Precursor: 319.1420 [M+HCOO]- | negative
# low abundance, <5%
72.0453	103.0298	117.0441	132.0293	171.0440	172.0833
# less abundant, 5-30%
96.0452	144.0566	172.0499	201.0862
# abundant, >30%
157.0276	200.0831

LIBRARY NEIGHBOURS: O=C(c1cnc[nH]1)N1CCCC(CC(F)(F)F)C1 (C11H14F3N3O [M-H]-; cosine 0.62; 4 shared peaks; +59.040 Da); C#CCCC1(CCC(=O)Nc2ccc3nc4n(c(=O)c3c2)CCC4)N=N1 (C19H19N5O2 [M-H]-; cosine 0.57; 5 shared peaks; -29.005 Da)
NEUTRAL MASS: 274.1430
FORMULA: C14H18N4O2
FRAGMENTS: 200.0831 C11H10N3O-, 144.0566 C8H6N3-, 96.0452 C5H6NO-
SMILES: CNC(=O)CC1(O)CCCN(c2cccc(C#N)n2)C1
INSTRUMENT: Bruker timsTOF Pro 2
COLLISION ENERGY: 40 eV
